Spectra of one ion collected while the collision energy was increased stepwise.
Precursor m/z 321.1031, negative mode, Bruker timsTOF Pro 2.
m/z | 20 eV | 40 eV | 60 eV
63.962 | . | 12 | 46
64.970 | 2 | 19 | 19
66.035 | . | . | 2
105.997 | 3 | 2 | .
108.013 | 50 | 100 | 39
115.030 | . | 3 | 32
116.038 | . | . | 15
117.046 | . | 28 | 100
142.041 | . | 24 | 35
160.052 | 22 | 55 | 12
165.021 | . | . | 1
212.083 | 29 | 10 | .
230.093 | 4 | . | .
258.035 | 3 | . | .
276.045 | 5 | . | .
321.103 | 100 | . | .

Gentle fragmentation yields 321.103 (C14H17N4O3S-) as the main ion, while stronger fragmentation makes 117.046 (C7H5N2-) the main ion.
adduct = [M-H]-
formula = C14H18N4O3S
smiles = C1(S(=O)(=O)NCC)CCN(C(=O)c2cccc3cn[nH]c23)C1
name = N-ethyl-1-(1H-indazole-7-carbonyl)pyrrolidine-3-sulfonamide
